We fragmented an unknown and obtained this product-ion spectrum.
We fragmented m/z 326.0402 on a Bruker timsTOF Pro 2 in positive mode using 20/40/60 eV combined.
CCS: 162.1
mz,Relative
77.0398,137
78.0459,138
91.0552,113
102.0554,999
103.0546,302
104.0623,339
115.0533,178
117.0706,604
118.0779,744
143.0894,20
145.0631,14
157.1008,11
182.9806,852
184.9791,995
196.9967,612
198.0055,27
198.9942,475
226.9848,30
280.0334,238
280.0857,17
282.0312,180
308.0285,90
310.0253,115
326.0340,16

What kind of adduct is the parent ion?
[M+H]+
From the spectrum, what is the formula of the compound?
C14H16BrNO3
Compound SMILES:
c1(CCC(=O)NC2(C(=O)O)CC2)ccc(Br)c(C)c1
